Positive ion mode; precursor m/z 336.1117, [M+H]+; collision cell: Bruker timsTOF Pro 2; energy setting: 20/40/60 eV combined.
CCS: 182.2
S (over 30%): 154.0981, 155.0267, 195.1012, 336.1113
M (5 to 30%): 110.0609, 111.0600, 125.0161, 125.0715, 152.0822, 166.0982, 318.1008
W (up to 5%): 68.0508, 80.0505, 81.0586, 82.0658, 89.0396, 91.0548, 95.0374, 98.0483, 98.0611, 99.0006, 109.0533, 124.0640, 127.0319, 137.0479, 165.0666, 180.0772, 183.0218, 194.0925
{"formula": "C16H18ClN3O3", "smiles": "Cc1noc(C2CCN(C(=O)COc3ccc(Cl)cc3C)C2)n1"}
